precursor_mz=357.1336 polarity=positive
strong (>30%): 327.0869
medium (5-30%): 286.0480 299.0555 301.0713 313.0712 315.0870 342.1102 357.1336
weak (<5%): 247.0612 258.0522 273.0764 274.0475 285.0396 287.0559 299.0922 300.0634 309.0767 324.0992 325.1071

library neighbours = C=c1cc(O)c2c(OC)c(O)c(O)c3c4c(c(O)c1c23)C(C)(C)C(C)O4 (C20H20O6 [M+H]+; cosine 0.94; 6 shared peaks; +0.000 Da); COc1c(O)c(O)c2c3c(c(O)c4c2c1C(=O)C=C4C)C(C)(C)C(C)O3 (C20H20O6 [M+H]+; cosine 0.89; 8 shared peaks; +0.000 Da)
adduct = [M+H]+
neutral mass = 356.1260
formula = C20H20O6
precursor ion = C20H21O6+
neutral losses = CH3 (a methyl radical) to 342.1102
class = Phenalenes / Phenalenones
smiles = COC1=C(O)c2c(O)c3c(c4c(C)cc(O)c(c24)C1=O)OC(C)C3(C)C
name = (+/-)-Deoxyherqueinone
instrument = Orbitrap ID-X
collision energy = 45% (normalized)
